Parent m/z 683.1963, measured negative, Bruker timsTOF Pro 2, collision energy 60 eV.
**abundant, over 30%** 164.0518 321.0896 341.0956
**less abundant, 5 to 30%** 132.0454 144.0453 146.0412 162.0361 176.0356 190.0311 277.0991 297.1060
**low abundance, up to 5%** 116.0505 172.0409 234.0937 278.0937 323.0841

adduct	[2M-H]-
formula	C18H15FN2O4
fragments	176.0356 C9H6NO3-; 164.0518 C9H7FNO-; 162.0361 C9H5FNO-
smiles	O=C1CC(C(=O)NCc2cccc(C(=O)O)c2)c2ccc(F)cc2N1
